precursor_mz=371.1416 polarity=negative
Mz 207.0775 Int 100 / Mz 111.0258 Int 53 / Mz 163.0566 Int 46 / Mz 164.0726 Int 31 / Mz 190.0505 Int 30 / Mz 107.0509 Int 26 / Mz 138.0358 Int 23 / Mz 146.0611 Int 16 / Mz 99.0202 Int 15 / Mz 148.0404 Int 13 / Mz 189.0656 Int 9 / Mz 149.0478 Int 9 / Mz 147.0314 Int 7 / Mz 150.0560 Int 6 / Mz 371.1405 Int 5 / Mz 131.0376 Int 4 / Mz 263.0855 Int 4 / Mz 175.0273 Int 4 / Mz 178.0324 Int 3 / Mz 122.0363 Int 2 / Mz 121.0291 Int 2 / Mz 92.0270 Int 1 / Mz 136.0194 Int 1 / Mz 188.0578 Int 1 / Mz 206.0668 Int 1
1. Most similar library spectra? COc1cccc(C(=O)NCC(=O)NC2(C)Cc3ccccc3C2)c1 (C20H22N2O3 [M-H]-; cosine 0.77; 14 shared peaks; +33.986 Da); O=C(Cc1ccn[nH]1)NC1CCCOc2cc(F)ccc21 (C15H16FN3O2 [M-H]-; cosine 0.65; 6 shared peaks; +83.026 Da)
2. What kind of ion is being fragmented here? [M-H]-
3. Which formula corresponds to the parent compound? C20H21FN2O4
4. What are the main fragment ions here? 207.0775 C10H11N2O3-, 190.0505 C10H8NO3-, 163.0566 C10H8FO-, 138.0358 C7H5FNO-, 111.0258 C6H4FO-
5. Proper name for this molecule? N-(9-fluoro-2,3,4,5-tetrahydro-1-benzoxepin-5-yl)-2-[(3-methoxyphenyl)formamido]acetamide
6. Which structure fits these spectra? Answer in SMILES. COc1cccc(C(=O)NCC(=O)NC2CCCOc3c(F)cccc32)c1
7. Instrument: Bruker timsTOF Pro 2
8. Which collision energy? 40 eV
9. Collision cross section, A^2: 189.8
